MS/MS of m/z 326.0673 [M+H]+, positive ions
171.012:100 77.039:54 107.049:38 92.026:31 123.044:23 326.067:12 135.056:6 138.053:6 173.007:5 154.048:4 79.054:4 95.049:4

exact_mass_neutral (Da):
325.0596
Top-ranked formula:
C12H14F3NO4S
Main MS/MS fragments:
171.012 C7H7O3S+, 154.048 C5H7F3NO+, 138.053 C5H7F3N+, 107.049 C7H7O+, 95.049 C6H7O+, 92.026 C6H4O+, 79.054 C6H7+, 77.039 C6H5+
Compound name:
1-(4-methoxybenzenesulfonyl)-3-(trifluoromethyl)pyrrolidin-3-ol
Structure, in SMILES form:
N1(S(=O)(=O)c2ccc(OC)cc2)CCC(O)(C(F)(F)F)C1
Instrument:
Bruker timsTOF Pro 2
Which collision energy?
stepped 20/40/60 eV
CCS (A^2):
162.8
